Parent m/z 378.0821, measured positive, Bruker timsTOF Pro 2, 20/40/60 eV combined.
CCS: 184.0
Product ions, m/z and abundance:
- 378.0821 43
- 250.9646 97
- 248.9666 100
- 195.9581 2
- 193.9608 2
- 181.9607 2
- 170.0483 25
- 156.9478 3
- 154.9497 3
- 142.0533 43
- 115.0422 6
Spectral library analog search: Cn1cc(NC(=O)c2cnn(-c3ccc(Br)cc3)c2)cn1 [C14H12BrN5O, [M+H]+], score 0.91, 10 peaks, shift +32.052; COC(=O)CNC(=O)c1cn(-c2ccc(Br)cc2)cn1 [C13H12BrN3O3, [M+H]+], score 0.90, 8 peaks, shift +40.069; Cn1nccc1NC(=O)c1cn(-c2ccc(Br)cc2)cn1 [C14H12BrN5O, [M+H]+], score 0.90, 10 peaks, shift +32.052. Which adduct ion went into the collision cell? [M+H]+. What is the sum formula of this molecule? C17H20BrN3O2. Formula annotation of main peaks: 248.9666 C10H6BrN2O+; 170.0483 C10H6N2O+; 142.0533 C9H6N2+. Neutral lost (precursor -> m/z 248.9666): C7H15NO. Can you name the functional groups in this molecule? amide, benzene ring, pyrazole, aryl bromide. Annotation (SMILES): CCN(CC1CCOC1)C(=O)c1cnn(-c2ccc(Br)cc2)c1.
